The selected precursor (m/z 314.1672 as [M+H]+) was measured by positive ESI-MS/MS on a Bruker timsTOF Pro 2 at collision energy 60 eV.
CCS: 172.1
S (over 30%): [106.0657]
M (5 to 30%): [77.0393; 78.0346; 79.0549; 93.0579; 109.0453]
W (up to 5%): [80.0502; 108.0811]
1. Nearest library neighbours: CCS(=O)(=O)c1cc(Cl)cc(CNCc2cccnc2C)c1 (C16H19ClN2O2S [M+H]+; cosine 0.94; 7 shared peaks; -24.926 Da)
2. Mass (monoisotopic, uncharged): 313.1590
3. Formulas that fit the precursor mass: C18H20FN3O (+2.8 ppm), C8H18F3N9O (+4.1 ppm), C13H23N5O2S (+8.6 ppm); 27 CHNOPSFCl formulas within 10 ppm
4. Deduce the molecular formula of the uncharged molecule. C18H20FN3O
5. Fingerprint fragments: 109.0453 = fluorobenzyl
6. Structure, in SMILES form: Cc1ncccc1CNC1CCN(Cc2ccc(F)cc2)C1=O
